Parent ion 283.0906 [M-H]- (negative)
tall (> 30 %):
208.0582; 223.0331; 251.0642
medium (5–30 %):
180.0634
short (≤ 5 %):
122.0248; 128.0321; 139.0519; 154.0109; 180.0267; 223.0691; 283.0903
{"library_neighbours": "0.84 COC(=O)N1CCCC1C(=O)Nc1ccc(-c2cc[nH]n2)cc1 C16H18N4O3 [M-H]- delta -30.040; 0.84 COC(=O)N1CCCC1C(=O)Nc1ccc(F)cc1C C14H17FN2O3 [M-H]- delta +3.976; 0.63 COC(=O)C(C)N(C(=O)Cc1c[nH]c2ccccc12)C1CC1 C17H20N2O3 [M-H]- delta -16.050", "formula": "C13H14F2N2O3", "precursor_ion": "C13H13F2N2O3-", "fragments": "251.0642 C12H9F2N2O2-, 223.0331 C10H5F2N2O2-, 208.0582 C11H8F2NO-, 180.0634 C10H8F2N-, 180.0267 C9H4F2NO-", "smiles": "c1(NC(=O)C2CCCN2C(=O)OC)ccc(F)c(F)c1", "instrument": "Bruker timsTOF Pro 2", "collision_energy": "20 eV", "ccs": "161.0"}
